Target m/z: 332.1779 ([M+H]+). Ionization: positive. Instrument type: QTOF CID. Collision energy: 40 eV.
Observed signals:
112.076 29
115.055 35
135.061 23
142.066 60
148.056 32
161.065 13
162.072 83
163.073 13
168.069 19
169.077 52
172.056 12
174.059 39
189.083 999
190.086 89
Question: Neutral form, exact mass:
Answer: 331.1696
Question: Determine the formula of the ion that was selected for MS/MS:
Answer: C18H23FN3O2+
Question: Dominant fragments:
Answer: 189.083 C11H10FN2+; 174.059 C10H7FN2+; 162.072 C10H9FN+; 148.056 C9H7FN+
Question: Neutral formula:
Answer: C18H22FN3O2
Question: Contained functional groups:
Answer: amide, methoxy, benzene ring, pyrazole, aryl fluoride
Question: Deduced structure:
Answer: COCC1(CC(=O)NC(C)c2ccc(-n3cccn3)c(F)c2)CC1
